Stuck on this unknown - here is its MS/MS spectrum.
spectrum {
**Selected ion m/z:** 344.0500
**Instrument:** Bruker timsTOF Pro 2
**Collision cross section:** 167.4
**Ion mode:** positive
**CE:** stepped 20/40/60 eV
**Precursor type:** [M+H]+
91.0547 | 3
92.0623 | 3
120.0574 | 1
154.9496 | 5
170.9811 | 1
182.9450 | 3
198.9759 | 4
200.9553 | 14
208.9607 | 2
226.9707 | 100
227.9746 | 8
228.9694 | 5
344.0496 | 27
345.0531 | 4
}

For [M+H]+ the neutral molecule weighs 344.0500 - 1.0073 = 343.0427.
Allowing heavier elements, C14H18BrNO4 fits at +2.3 ppm (RDBE 6).
What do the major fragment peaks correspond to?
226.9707 C9H8BrO2+, loss of C5H11NO2
200.9553 C7H6BrO2+, loss of C7H13NO2
198.9759 C8H8BrO+, loss of C6H11NO3
154.9496 C6H4Br+, loss of C8H15NO4
Structural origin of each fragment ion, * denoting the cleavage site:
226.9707 *Cc1cc2c(cc1Br)OCCO2
Taken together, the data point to OCC1CN(Cc2cc3c(cc2Br)OCCO3)CC1O (C14H18BrNO4).
